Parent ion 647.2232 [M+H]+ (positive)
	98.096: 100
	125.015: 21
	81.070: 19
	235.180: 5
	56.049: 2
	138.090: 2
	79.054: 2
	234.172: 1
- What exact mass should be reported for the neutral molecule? 646.2163
- What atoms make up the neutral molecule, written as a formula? C30H39ClN6O4S2
- Label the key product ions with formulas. 125.015 C7H6Cl+, 98.096 C6H12N+, 81.070 C6H9+
- Which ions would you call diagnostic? 125.015 = chlorobenzyl
- Which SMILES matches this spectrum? CNc1nccc(CN(C2CCC(N)CC2)S(=O)(=O)c2ccc(S(=O)(=O)N(Cc3ccc(Cl)cc3)C3CCCC3)cc2)n1
- What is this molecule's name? Deltasonamide 2
- Which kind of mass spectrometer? Orbitrap ID-X
- Collision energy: NCE 30%
